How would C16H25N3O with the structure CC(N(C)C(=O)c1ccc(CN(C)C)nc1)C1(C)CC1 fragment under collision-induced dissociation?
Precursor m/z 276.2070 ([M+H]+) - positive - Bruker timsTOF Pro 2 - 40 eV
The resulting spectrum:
194.129/67 192.113/18 151.087/21 149.071/40 137.071/54 121.076/74 112.112/100 92.050/75
CCS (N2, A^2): 176.2
